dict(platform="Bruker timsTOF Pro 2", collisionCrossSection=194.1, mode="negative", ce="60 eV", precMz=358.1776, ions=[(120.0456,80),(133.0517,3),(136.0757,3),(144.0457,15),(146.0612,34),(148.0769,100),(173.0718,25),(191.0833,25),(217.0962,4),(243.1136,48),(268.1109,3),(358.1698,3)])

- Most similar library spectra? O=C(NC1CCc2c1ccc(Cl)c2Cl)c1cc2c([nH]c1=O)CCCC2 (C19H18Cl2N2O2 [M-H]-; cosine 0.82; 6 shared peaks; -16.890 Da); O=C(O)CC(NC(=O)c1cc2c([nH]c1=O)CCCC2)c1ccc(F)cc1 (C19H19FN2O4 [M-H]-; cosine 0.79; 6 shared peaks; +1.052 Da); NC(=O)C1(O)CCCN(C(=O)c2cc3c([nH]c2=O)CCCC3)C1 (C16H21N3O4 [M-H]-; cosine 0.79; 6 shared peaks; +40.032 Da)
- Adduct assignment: [M-H]-
- So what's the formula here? C19H25N3O4
- Assigned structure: O=C1CCC(NC(=O)c2cc3c([nH]c2=O)CCCC3)C(C2CCCO2)N1
